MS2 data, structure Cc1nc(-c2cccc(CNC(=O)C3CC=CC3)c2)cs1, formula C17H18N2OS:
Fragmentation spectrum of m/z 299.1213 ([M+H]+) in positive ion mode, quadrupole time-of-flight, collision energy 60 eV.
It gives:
s (>30%): 147.027 103.055 | m (5-30%): 115.055 188.054 [C11H10NS+] 77.039 [C6H5+] 68.980 [C3HS+] 121.011 | w (<5%): 173.029 [C10H7NS+] 187.045 [C11H9NS+] 102.047 186.037 [C11H8NS+] 146.019
Ion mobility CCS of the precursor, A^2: 167.3
